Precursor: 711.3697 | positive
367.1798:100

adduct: [2M+Na]+
neutral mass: 344.1900
formula: C20H25FN2O2
precursor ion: C40H50F2N4NaO4+
instrument: Bruker timsTOF Pro 2
collision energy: 20/40/60 eV combined
ccs: 277.6
